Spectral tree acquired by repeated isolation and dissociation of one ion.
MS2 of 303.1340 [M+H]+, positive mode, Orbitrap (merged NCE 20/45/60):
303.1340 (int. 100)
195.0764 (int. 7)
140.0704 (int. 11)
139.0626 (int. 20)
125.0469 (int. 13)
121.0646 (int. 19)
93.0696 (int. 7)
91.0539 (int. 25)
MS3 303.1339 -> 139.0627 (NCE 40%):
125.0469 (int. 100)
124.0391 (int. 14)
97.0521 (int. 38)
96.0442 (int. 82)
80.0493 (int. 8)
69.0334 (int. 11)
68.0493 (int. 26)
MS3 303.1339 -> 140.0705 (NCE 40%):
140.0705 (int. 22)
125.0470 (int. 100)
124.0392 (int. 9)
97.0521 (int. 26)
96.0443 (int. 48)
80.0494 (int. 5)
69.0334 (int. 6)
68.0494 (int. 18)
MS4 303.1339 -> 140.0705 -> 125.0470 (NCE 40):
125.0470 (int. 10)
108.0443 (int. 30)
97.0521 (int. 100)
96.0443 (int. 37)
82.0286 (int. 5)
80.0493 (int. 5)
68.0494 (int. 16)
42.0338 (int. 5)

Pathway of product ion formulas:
C16H19N2O4+ -(C9H10NO2)-> C7H9NO2+
C16H19N2O4+ -(C9H9NO2)-> C7H10NO2+ -(CH3)-> C6H7NO2+
So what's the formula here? C16H18N2O4. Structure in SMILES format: c1(OC)cn(C)c(C(=O)NCc2ccccc2OC)cc1=O.
